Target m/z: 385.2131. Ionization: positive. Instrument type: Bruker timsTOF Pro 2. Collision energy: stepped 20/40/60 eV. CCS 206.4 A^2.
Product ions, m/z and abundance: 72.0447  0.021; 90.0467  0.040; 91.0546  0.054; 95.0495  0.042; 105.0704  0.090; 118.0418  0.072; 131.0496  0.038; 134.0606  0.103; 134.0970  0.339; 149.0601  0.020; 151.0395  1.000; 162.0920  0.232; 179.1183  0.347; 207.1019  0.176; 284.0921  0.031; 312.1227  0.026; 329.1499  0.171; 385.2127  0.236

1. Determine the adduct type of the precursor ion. [M+H]+
2. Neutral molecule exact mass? 384.2049
3. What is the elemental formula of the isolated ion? C22H29N2O4+
4. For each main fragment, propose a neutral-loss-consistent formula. 207.1019 C12H15O3+; 179.1183 C10H15N2O+; 162.0920 C10H12NO+; 151.0395 C8H7O3+; 134.0970 C9H12N+
5. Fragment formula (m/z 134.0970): C9H12N+
6. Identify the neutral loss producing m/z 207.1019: C10H14N2O
7. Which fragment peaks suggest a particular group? 91.0546 = benzyl/tropylium
8. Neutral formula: C22H28N2O4
9. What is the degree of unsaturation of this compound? 10
10. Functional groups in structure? amide; methoxy; benzene ring
11. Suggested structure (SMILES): COc1ccc(C(=O)NCc2ccc(C(=O)N(C)C)cc2)c(OCC(C)C)c1
